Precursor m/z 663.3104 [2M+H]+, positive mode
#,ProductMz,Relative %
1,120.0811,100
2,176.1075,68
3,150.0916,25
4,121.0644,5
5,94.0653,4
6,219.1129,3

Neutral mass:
331.1508
Molecular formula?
C15H20F3N3O2
Give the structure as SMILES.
CCC(=O)Nc1ccc(C(C)NC(=O)NCCC(F)(F)F)cc1
Instrument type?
Bruker timsTOF Pro 2
CE:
60 eV
CCS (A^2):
238.8
